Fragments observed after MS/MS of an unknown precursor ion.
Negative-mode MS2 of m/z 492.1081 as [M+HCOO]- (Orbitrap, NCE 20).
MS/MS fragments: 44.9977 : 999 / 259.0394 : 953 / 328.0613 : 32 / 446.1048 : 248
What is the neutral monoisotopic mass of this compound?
447.1098
The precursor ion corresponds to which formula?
C24H19ClN5O5-
Main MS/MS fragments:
259.0394 C12H8ClN4O-
What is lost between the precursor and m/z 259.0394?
C12H11NO4
Best-fit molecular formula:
C23H18ClN5O3
Degree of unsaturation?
17
Deduced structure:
O=C(NCCn1ncc2c(=O)n(Cc3cccc(Cl)c3)cnc21)c1cc2ccccc2o1
